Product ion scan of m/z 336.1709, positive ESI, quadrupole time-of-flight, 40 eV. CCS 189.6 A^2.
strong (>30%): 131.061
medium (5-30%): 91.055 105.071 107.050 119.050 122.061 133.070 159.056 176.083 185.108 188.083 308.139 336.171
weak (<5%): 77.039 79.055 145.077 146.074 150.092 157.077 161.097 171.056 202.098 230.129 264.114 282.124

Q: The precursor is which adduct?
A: [M+H]+
Q: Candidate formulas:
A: C20H21N3O2 (+0.7 ppm), C10H22FN9OS (-4.7 ppm), C13H26N3O5P (+7.8 ppm); 37 CHNOPSFCl formulas within 10 ppm
Q: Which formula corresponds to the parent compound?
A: C20H21N3O2
Q: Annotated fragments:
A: 308.139 C18H18N3O2+, 188.083 C10H10N3O+, 176.083 C9H10N3O+, 159.056 C9H7N2O+, 131.061 C8H7N2+, 119.050 C8H7O+, 107.050 C7H7O+, 105.071 C8H9+
Q: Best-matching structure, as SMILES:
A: O=C(Cc1c[nH]c2ncccc12)NCc1ccccc1OC1CCC1
